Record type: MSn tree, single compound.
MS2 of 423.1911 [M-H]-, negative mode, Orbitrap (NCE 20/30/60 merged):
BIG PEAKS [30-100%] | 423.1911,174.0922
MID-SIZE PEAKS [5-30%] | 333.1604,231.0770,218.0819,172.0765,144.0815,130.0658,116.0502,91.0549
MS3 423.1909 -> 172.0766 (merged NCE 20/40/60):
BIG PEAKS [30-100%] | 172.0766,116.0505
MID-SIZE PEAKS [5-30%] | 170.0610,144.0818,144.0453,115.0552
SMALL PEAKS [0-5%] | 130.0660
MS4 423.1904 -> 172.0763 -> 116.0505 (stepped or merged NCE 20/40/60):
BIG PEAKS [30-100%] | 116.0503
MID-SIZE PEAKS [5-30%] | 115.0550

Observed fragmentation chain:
C24H27N2O5- -(C13H17NO4)-> C11H10NO- -(C3H4O)-> C8H6N-
Formula: C24H28N2O5
Name: benazepril
Smiles: c1cccc2c1CCC(NC(CCc1ccccc1)C(=O)OCC)C(=O)N2CC(=O)O
